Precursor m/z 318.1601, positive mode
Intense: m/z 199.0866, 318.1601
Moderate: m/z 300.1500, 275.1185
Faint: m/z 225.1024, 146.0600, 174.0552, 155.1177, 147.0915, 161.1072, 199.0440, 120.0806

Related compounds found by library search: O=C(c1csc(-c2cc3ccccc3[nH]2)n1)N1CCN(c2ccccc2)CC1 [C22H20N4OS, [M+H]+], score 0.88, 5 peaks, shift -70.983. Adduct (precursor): [M+H]+. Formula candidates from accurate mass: C20H19N3O (0.0 ppm), C14H24ClF4N (-1.6 ppm), C10H25F2N5S2 (+2.8 ppm), C9H22ClF2N7O (-4.5 ppm); 15 CHNOPSFCl formulas within 5 ppm. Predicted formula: C20H19N3O. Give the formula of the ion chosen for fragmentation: C20H20N3O+. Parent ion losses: H2O (water) to 300.1500. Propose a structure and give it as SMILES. c1cccc2ccc(C(=O)N3CCN(c4ccccc4)CC3)nc12. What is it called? 2-[(4-phenyl-1-piperazinyl)carbonyl]quinoline. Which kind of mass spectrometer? Orbitrap ID-X. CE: 20% (normalized).
